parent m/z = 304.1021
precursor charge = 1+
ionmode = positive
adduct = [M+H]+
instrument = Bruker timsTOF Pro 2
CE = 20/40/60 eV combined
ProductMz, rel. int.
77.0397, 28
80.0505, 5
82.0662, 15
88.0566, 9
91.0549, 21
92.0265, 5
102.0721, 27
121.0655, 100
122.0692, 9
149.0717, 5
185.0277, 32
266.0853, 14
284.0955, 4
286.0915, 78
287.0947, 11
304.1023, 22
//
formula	C13H18FNO4S
smiles	CCOc1cccc(S(=O)(=O)N2CC(F)CC2CO)c1
